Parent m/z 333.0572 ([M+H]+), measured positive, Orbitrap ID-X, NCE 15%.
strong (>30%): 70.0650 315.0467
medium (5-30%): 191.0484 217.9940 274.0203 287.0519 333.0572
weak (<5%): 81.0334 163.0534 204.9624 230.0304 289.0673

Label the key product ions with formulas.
315.0467 C12H15N2O4S2+, 289.0673 C11H17N2O3S2+, 287.0519 C11H15N2O3S2+, 274.0203 C10H12NO4S2+, 217.9940 C7H8NO3S2+, 191.0484 C6H11N2O3S+, 70.0650 C4H8N+
Annotation, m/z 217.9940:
C7H8NO3S2+
Write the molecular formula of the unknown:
C12H16N2O5S2
Rings/DBs:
6
Molecular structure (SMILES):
Cc1csc(C(=O)O)c1S(=O)(=O)N1CCCC1C(=O)NC
